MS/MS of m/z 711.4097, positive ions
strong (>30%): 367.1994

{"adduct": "[2M+Na]+", "formula": "C20H28N2O3", "instrument": "Bruker timsTOF Pro 2", "collision_energy": "20/40/60 eV combined", "ccs": "261.9"}
